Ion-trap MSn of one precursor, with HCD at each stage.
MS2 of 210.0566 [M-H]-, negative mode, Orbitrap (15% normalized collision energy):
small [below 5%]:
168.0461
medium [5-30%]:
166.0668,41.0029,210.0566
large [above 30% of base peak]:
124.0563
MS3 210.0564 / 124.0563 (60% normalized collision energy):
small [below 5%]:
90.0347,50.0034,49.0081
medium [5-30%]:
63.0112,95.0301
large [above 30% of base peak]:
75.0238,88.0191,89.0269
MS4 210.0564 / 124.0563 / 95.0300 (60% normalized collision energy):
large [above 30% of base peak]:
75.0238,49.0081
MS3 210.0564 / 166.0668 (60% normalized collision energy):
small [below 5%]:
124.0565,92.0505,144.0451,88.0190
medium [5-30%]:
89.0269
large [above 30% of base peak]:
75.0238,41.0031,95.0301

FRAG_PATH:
C10H9FNO3-, minus C3H2O3 gives C7H7FN-, minus CH3N gives C6H4F-
C10H9FNO3-, minus CO2 gives C9H9FNO-
{"formula": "C10H10FNO3", "smiles": "CC(=O)N(C)c1c(F)cccc1C(=O)O", "name": "3-fluoro-2-(N-methylacetamido)benzoic acid"}
